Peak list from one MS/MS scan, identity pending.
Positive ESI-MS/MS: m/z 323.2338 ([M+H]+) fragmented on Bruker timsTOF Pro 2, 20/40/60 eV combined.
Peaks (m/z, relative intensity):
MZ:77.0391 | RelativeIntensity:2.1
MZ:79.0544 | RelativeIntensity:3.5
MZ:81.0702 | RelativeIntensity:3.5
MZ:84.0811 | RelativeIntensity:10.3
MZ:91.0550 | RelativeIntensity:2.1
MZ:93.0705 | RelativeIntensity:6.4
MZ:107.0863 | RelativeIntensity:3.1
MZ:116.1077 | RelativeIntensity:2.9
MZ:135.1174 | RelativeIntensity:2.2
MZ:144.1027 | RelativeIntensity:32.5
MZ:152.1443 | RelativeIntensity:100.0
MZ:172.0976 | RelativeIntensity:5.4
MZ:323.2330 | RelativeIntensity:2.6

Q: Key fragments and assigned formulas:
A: 172.0976 C8H14NO3+; 152.1443 C10H18N+; 144.1027 C7H14NO2+; 93.0705 C7H9+; 84.0811 C5H10N+
Q: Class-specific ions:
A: 84.0811 = tetrahydropyridinium (piperidine type)
Q: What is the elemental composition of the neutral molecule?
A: C18H30N2O3
Q: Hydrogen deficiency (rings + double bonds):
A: 5
Q: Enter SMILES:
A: O(C)CC(=O)NC(C(=O)N1CCCC2(CC=CCC2)C1)C(C)C
